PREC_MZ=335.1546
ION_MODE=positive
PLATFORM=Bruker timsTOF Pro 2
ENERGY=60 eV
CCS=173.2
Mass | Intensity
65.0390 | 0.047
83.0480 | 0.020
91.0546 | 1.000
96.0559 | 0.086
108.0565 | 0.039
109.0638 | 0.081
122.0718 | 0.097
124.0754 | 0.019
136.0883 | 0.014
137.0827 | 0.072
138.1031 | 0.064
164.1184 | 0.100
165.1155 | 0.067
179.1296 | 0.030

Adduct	[M+H]+
Neutral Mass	334.1463
Formula	C16H22N4O2S
Rdbe	8
Groups	sulfonamide, benzene ring
Smiles	CC(NS(=O)(=O)Cc1ccccc1)c1nnc2n1CCCCC2
